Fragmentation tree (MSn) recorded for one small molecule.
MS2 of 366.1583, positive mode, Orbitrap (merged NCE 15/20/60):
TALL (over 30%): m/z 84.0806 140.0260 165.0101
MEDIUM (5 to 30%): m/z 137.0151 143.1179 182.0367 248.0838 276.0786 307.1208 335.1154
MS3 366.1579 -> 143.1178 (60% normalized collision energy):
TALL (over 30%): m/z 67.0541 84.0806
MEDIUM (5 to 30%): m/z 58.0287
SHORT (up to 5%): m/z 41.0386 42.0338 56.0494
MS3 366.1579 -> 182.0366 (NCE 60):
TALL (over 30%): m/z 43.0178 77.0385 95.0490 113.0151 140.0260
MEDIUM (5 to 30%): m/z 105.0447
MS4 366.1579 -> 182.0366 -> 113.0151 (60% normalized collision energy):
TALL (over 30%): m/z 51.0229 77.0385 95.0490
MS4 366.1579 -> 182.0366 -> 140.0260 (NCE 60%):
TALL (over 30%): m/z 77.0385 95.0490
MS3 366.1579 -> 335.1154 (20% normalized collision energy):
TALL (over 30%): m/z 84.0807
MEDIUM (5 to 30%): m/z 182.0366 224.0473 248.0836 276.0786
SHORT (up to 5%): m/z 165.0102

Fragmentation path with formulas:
C18H25ClN3O3+ -(C11H10ClNO2)-> C7H15N2O+
C18H25ClN3O3+ -(C9H16N2O2)-> C9H9ClNO+ -(C3H3NO)-> C6H6Cl+
C18H25ClN3O3+ -(C9H16N2O2)-> C9H9ClNO+ -(C2H2O)-> C7H7ClN+
C18H25ClN3O3+ -(CH5N)-> C17H20ClN2O3+
Adduct	[M+H]+
Formula	C18H24ClN3O3
Smiles	CNC(=O)C1(NC(=O)CC(NC(C)=O)c2ccc(Cl)cc2)CCCC1
Name	1-[3-(4-chlorophenyl)-3-acetamidopropanamido]-N-methylcyclopentane-1-carboxamide
